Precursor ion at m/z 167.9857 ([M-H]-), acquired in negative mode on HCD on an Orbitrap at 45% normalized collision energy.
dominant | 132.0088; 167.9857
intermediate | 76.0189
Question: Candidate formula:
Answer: C7H4ClNO2
Question: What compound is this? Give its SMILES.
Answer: O=c1[nH]c2cc(Cl)ccc2o1
Question: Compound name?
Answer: chlorzoxazone
